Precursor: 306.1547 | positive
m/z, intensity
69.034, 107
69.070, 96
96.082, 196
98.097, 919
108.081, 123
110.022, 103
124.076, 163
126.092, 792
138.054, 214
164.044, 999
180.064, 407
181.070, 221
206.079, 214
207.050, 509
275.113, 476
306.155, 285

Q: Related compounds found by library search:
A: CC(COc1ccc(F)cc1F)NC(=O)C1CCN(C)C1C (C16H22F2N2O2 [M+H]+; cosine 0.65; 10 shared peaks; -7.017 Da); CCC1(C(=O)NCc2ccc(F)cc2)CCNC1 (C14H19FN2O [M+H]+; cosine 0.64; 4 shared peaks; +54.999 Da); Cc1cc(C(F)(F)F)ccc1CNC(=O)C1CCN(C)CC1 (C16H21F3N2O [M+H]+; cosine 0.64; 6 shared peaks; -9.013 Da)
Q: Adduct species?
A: [M+H]+
Q: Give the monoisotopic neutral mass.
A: 305.1463
Q: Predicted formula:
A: C12H18F3N5O
Q: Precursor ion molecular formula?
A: C12H19F3N5O+
Q: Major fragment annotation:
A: 164.044 C5H5F3N3+; 126.092 C7H12NO+; 98.097 C6H12N+
Q: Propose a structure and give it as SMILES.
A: CC1C(C(=O)NCC(n2cncn2)C(F)(F)F)CCN1C
Q: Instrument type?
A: Bruker timsTOF Pro 2
Q: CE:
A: 40 eV
